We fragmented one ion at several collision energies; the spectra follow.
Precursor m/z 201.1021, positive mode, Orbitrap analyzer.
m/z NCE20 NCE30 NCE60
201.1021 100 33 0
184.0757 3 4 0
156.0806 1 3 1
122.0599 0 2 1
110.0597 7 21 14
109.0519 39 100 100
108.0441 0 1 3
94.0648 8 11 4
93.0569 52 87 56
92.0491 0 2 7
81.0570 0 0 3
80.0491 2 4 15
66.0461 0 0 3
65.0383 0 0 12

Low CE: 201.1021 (C12H13N2O+) most intense. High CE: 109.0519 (C6H7NO+) most intense.
The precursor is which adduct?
[M+H]+
So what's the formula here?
C12H12N2O
Canonical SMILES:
c1cccc(NCc2ccccn2)c1O
